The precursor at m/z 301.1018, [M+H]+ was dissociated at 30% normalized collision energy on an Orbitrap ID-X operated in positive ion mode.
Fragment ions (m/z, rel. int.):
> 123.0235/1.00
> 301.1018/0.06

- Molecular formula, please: C13H17FN2O3S
- Which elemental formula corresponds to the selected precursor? C13H18FN2O3S+
- Contained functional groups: amide, sulfonamide, benzene ring, aryl fluoride
- Structure, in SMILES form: CS(=O)(=O)N1CCCN(C(=O)c2ccc(F)cc2)CC1
